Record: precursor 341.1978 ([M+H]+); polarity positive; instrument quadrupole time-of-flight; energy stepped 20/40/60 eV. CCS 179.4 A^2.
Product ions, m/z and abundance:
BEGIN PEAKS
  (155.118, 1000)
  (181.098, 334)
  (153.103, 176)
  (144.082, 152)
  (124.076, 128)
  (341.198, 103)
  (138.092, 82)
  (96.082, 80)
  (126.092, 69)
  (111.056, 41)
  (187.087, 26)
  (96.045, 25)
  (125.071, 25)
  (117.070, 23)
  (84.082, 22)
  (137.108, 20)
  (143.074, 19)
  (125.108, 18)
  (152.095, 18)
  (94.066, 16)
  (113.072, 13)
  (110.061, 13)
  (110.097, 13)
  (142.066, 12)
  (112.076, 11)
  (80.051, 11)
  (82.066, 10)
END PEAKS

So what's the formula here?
C19H24N4O2
Please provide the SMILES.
CN1CC2C(CCCN2C(=O)NCCc2cccc3[nH]ccc23)C1=O
Proper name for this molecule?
(4aR,7aS)-N-[2-(1H-indol-4-yl)ethyl]-6-methyl-5-oxo-octahydro-1H-pyrrolo[3,4-b]pyridine-1-carboxamide
